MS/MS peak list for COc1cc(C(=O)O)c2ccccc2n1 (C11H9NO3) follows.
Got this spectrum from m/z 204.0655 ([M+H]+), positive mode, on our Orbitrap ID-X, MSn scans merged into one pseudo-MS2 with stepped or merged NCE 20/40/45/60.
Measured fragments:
63.023,26
75.023,13
89.038,60
90.046,32
95.049,8
116.049,82 "C8H6N+"
117.057,51 "C8H7N+"
128.049,33 "C9H6N+"
134.060,62
144.044,81 "C9H6NO+"
161.047,9 "C9H7NO2+"
162.055,11 "C9H8NO2+"
172.039,10 "C10H6NO2+"
189.042,48 "C10H7NO3+"
190.050,42 "C10H8NO3+"
204.065,100 "C11H10NO3+"
